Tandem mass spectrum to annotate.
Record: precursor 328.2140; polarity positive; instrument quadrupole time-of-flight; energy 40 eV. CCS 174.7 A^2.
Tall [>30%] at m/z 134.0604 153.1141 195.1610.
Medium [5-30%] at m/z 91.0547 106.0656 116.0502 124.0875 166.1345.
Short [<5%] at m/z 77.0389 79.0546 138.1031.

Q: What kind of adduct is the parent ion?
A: [M+H]+
Q: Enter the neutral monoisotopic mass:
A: 327.2059
Q: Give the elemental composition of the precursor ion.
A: C18H26N5O+
Q: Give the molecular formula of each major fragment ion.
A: 195.1610 C10H19N4+; 153.1141 C7H13N4+; 134.0604 C8H8NO+; 124.0875 C6H10N3+; 116.0502 C8H6N+
Q: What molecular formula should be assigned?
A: C18H25N5O
Q: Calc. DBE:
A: 9
Q: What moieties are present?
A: amide, aniline nitrogen, benzene ring, piperidine
Q: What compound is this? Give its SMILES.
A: CNc1ccccc1C(=O)N1CCCC(c2nncn2C(C)C)C1
Q: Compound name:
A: N-methyl-2-{3-[4-(propan-2-yl)-4H-1,2,4-triazol-3-yl]piperidine-1-carbonyl}aniline
